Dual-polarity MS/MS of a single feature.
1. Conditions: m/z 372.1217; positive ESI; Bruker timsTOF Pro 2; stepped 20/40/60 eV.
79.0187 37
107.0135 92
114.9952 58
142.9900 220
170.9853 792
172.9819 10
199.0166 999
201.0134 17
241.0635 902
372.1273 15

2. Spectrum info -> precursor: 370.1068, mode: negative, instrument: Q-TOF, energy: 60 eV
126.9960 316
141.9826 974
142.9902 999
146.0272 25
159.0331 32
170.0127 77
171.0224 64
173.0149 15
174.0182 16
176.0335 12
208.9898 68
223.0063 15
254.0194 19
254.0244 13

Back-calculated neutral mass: 371.1144 from 372.1217 as [M+H]+; 371.1141 from 370.1068 as [M-H]-.
What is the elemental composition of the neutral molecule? C17H22ClNO6. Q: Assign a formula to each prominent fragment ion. from the [M+H]+ precursor, 241.0635 C12H14ClO3+; 199.0166 C9H8ClO3+; 79.0187 C5H3O+. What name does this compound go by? 4-(3-chloro-5-ethoxy-4-propoxybenzoyl)morpholine-3-carboxylic acid. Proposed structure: CCCOc1c(Cl)cc(C(=O)N2CCOCC2C(=O)O)cc1OCC.
